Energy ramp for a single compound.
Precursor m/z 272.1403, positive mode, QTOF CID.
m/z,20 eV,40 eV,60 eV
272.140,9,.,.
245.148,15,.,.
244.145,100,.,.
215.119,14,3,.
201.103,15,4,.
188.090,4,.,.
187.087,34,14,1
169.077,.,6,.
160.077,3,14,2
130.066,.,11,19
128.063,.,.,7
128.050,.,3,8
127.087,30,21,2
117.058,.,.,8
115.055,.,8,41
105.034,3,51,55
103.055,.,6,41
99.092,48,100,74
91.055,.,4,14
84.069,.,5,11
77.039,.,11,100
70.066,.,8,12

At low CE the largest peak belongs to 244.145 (C14H18N3O+); by high CE, 77.039 (C6H5+) is largest.
Question: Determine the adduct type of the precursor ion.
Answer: [M+H]+
Question: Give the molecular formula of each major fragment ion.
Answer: 244.145 C14H18N3O+, 215.119 C13H15N2O+, 201.103 C12H13N2O+, 187.087 C11H11N2O+, 160.077 C10H10NO+, 130.066 C9H8N+, 127.087 C6H11N2O+, 99.092 C5H11N2+
Question: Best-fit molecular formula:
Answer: C15H17N3O2
Question: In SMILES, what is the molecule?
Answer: CC1CN(Cc2cc(-c3ccccc3)on2)CC(=O)N1
